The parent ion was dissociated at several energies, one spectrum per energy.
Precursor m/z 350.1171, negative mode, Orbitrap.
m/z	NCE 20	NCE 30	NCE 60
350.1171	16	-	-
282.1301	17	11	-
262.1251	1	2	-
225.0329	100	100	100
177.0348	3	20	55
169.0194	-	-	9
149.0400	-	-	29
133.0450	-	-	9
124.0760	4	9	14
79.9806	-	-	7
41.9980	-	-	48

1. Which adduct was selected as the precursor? [M-H]-
2. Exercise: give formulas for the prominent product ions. 225.0329 C9H9N2O3S-; 124.0760 C7H10NO-; 41.9980 CNO-
3. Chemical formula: C16H21N3O4S
4. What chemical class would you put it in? Benzenoids > Benzene and substituted derivatives > Benzenesulfonamides
5. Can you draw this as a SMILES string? CCC1=C(C)CN(C(=O)NCCc2ccc(S(N)(=O)=O)cc2)C1=O
